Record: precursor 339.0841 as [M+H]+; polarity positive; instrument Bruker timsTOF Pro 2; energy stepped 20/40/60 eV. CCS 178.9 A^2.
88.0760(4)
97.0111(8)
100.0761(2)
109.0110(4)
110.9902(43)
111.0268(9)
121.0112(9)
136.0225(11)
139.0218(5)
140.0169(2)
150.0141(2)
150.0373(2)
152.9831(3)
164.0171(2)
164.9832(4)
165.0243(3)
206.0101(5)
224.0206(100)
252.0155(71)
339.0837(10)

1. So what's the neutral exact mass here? 338.0759
2. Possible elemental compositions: C15H18N2O3S2 (+2.8 ppm), C9H15ClN6O6 (+7.9 ppm), C13H9F3N6O2 (+8.6 ppm), C12H20ClFN4S2 (-10.0 ppm); 108 CHNOPSFCl formulas within 10 ppm
3. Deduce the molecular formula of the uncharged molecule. C15H18N2O3S2
4. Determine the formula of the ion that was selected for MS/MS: C15H19N2O3S2+
5. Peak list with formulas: 252.0155 C11H10NO2S2+; 224.0206 C10H10NOS2+; 206.0101 C10H8NS2+; 139.0218 C7H7OS+; 136.0225 C7H6NS+; 110.9902 C5H3OS+; 88.0760 C4H10NO+
6. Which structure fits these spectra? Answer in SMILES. CC(SCc1cc(-c2cccs2)on1)C(=O)N1CCOCC1
7. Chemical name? 1-(morpholin-4-yl)-2-({[5-(thiophen-2-yl)-1,2-oxazol-3-yl]methyl}sulfanyl)propan-1-one
